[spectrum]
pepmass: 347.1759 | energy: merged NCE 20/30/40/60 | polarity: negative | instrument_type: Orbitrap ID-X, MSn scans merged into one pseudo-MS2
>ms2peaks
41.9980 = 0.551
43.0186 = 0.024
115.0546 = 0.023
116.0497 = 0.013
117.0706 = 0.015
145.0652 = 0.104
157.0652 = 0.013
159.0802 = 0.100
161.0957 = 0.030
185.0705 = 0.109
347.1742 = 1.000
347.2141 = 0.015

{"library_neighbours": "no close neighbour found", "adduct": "[M-H]-", "candidate_formulas": "C17H25ClN6 (+0.7 ppm), C22H24N2O2 (-1.7 ppm), C17H24F4N2O (+2.0 ppm), C13H26FN6O2P (-2.0 ppm), C15H21FN8O (+2.7 ppm); 19 CHNOPSFCl formulas within 5 ppm", "formula": "C22H24N2O2", "fragments": "185.0705 C11H9N2O-, 145.0652 C10H9O-, 41.9980 CNO-", "smiles": "O=C(NCCc1c[nH]c2ccccc12)C1(c2ccccc2)CCOCC1"}
